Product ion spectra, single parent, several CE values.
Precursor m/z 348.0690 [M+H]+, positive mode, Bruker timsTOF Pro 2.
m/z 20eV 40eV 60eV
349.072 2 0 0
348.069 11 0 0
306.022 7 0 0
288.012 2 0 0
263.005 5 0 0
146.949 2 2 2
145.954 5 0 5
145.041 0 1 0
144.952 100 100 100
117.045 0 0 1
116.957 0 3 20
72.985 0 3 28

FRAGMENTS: 144.952 C5H2ClOS+, 116.957 C4H2ClS+
FORMULA: C15H14ClN5OS
SMILES: c1cc(Cl)sc1C(=O)Nc1ccccc1-c1nnnn1C(C)C
